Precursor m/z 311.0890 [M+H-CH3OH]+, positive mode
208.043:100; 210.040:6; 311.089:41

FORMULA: C15H22N2O3S2
SMILES: COC(=O)c1cc(C(C)(C)C)sc1NC(=O)N1CCSCC1
INSTRUMENT: Bruker timsTOF Pro 2
COLLISION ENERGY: 20 eV
CCS: 176.2
